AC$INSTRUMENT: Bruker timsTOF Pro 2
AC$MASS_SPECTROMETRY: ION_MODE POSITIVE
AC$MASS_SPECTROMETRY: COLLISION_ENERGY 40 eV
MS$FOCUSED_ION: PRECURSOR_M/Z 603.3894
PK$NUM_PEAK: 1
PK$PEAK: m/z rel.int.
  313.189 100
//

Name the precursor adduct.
[2M+Na]+
Anyone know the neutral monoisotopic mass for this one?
290.1994
Anyone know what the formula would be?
C17H26N2O2
Parent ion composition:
C34H52N4NaO4+
Translate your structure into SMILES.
CCC(CC)NC(=O)NCC1CCOC1c1ccccc1
